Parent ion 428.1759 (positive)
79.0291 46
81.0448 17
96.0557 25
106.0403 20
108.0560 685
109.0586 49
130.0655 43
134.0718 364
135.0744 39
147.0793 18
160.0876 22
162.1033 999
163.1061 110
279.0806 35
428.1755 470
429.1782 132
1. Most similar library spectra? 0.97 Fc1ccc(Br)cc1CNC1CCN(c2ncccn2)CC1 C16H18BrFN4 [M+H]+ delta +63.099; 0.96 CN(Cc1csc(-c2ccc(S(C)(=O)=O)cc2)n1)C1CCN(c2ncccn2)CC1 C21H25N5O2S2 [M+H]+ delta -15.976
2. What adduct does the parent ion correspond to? [M+H]+
3. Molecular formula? C21H25N5O3S
4. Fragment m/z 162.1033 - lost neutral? C12H14N2O3S
5. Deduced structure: CN(Cc1coc(-c2ccc(S(C)(=O)=O)cc2)n1)C1CCN(c2ncccn2)CC1
6. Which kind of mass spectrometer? Bruker timsTOF Pro 2
7. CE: stepped 20/40/60 eV
8. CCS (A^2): 209.9
